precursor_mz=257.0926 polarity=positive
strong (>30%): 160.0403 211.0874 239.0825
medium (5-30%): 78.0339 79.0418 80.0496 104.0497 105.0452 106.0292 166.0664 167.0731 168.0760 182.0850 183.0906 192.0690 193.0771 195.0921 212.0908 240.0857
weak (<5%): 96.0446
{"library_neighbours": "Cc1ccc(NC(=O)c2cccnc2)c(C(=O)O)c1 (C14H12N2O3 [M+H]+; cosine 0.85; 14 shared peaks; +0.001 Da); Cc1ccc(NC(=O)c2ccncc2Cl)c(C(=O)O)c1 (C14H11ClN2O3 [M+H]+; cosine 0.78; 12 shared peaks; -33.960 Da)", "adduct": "[M+H]+", "neutral_mass": "256.0848", "candidate_formulas": "C14H12N2O3 (+2.1 ppm), C12H14F2N2S (+2.9 ppm), C11H16ClF3O (+4.5 ppm), C9H21ClN2S2 (+7.2 ppm); 26 CHNOPSFCl formulas within 10 ppm", "formula": "C14H12N2O3", "fragments": "239.0825 C14H11N2O2+, 211.0874 C13H11N2O+, 160.0403 C9H6NO2+, 106.0292 C6H4NO+, 104.0497 C7H6N+, 80.0496 C5H6N+, 79.0418 C5H5N+, 78.0339 C5H4N+", "smiles": "c1cc(C)c(NC(=O)c2ccncc2)c(C(=O)O)c1", "instrument": "Bruker timsTOF Pro 2", "collision_energy": "40 eV", "ccs": "161.3"}
